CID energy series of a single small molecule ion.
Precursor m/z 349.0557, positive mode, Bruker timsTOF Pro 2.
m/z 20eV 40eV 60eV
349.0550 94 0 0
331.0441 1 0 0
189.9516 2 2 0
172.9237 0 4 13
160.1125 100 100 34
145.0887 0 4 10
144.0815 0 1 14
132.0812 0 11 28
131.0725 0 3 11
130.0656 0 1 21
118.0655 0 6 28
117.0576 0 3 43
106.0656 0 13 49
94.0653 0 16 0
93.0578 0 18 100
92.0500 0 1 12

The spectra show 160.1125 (C11H14N+) as the strongest signal at low energy, with 93.0578 (C6H7N+) taking its place at high energy.
- Which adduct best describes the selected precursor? [M+H]+
- Assign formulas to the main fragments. 172.9237 C5H2BrO2+; 160.1125 C11H14N+; 145.0887 C10H11N+; 144.0815 C10H10N+; 132.0812 C9H10N+; 131.0725 C9H9N+; 130.0656 C9H8N+; 118.0655 C8H8N+
- Provide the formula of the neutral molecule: C16H17BrN2O2
- Structure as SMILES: c1cccc(C(NC(=O)c2ccc(Br)o2)C2CCCC2)n1
